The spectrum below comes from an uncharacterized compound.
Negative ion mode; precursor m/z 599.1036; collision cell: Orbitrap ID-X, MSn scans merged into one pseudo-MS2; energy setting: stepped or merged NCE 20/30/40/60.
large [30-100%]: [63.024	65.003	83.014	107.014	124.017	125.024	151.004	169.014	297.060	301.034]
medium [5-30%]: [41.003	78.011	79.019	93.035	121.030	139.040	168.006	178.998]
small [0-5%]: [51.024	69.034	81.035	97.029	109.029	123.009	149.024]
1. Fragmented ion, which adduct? [M-H]-
2. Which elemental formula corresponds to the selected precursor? C28H23O15-
3. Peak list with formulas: 169.014 C7H5O5-, 151.004 C7H3O4-, 125.024 C6H5O3-, 124.017 C6H4O3-, 107.014 C6H3O2-, 83.014 C4H3O2-, 65.003 C4HO-, 63.024 C5H3-
4. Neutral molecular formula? C28H24O15
5. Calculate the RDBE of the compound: 17
6. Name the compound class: Phenylpropanoids and polyketides > Flavonoids > Flavonoid glycosides
7. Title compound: 3''-Galloylquercitrin
8. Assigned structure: CC1OC(Oc2c(-c3ccc(O)c(O)c3)oc3cc(O)cc(O)c3c2=O)C(O)C(OC(=O)c2cc(O)c(O)c(O)c2)C1O
